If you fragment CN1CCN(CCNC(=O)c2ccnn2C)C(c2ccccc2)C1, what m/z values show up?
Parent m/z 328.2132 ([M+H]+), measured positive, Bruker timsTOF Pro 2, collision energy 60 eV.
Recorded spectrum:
91.055 3
105.070 6
109.040 100
115.054 3
117.070 2
119.073 5
134.097 4
152.082 25
CCS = 178.3
